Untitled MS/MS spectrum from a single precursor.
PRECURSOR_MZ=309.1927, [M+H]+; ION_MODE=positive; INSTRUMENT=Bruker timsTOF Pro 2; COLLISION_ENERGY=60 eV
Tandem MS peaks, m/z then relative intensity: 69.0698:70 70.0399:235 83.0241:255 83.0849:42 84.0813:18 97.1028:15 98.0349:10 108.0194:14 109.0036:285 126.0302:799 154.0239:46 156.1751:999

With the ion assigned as [M+H]+, the free molecule has mass 309.1927 - 1.0073 = 308.1854.
Entry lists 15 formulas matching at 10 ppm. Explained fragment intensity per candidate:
C15H24N4O3 +1.9 ppm, 100%
C13H26F2N4S +2.6 ppm, 80%
C10H25ClN8O +4.7 ppm, 90%
C13H23F3N4O +9.8 ppm, 89%
Best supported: C15H24N4O3, mass error +1.9 ppm, RDBE 6.
Major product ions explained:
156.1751 C10H22N+, loss of C5H3N3O3
126.0302 C4H4N3O2+, loss of C11H21NO
109.0036 C4HN2O2+, loss of C11H24N2O
83.0241 C3H3N2O+, loss of C12H22N2O2
69.0698 C5H9+, loss of C10H16N4O3
Observed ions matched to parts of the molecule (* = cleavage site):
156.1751 *N1CCC(CCC(C)C)CC1
126.0302 *c1[nH]c(=O)[nH]c(=O)c1N
109.0036 *c1[nH]c(=O)[nH]c(=O)c1*
69.0698 *CCC(C)C
Our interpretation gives 5-amino-6-[4-(3-methylbutyl)piperidine-1-carbonyl]-1,2,3,4-tetrahydropyrimidine-2,4-dione (C15H24N4O3): CC(C)CCC1CCN(C(=O)c2[nH]c(=O)[nH]c(=O)c2N)CC1
